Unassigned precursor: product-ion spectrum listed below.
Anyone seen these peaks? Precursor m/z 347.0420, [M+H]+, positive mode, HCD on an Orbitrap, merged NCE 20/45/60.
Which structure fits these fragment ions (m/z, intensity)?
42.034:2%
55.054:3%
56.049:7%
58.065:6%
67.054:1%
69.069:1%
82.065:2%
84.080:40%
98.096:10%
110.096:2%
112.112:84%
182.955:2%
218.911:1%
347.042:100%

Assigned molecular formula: C13H19BrN2O2S
Putative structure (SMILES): CCN1CCCC1CNS(=O)(=O)c1ccc(Br)cc1
Chemical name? 4-bromo-N-[(1-ethyl-2-pyrrolidinyl)methyl]benzenesulfonamide
